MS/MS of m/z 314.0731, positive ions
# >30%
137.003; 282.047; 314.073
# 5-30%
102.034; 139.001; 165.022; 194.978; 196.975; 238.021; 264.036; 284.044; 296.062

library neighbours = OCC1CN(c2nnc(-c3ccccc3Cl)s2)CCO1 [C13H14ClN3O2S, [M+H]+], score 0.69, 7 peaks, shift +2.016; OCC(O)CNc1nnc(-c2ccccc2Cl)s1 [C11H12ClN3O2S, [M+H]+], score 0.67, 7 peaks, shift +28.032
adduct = [M+H]+
candidate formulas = C13H16ClN3O2S (+2.1 ppm), C11H7N9O3 (-4.3 ppm), C15H14ClF2NO2 (-7.3 ppm), C11H15ClF3N3S (+9.9 ppm); 64 CHNOPSFCl formulas within 10 ppm
formula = C13H16ClN3O2S
fragments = 282.047 C12H13ClN3OS+; 238.021 C10H9ClN3S+; 194.978 C8H4ClN2S+
groups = alcohol; methoxy; benzene ring; aryl chloride
name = 5-(2-chlorophenyl)-N-(2-hydroxy-3-methoxypropyl)-N-methyl-1,3,4-thiadiazol-2-amine
smiles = COCC(O)CN(C)c1nnc(-c2ccccc2Cl)s1
instrument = Bruker timsTOF Pro 2
collision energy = 20/40/60 eV combined
ccs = 168.0
